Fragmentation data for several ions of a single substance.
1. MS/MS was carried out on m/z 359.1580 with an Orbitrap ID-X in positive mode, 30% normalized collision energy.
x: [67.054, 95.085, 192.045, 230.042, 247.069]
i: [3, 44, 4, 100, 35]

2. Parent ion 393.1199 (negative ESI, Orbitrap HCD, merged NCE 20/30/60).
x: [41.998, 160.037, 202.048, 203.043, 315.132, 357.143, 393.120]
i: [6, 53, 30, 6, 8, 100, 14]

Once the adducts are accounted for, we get 358.1507 from 359.1580 as [M+H]+; 358.1505 from 393.1199 as [M+Cl]-.
Q: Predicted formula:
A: C17H21F3N2O3
Q: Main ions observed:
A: from the [M+Cl]- precursor, 357.143 C17H20F3N2O3-, 315.132 C15H18F3N2O2-, 160.037 C7H5F3N-, 41.998 CNO-
Q: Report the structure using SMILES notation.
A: C1CC(NC(=O)c2cc(NC(C)=O)cc(C(F)(F)F)c2)CCC1CO
